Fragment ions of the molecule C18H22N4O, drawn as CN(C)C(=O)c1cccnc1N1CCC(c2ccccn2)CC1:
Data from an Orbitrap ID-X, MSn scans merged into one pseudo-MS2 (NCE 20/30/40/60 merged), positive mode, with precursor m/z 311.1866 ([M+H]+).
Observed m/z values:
(108.044, 38); (117.057, 92); (132.081, 83); (135.055, 50); (168.068, 38);
(169.076, 100); (248.118, 71); (266.129, 85)
